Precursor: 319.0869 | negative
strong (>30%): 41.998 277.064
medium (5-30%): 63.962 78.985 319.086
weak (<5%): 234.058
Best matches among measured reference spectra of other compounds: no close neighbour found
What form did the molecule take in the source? [M-H]-
Formula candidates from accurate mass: C12H18F2N4S2 (+0.3 ppm), C14H16N4O3S (-0.4 ppm), C13H24Cl2F2S (-0.6 ppm), C11H23ClFO5P (-4.3 ppm), C15H17N2O4P (+4.9 ppm); 38 CHNOPSFCl formulas within 5 ppm
Chemical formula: C14H16N4O3S
What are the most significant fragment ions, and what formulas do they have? 78.985 CH3O2S-; 63.962 O2S-; 41.998 CNO-
Calculate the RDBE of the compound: 9
So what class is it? Substituted pyrroles
Groups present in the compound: sulfone; guanidine; benzene ring
Best-matching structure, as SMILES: S(C)(=O)(=O)c1cc(C(=O)N=C(N)N)c(C)cc1-n1cccc1
Identify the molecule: Eniporide
Instrument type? Orbitrap ID-X
Which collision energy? merged NCE 20/30/60
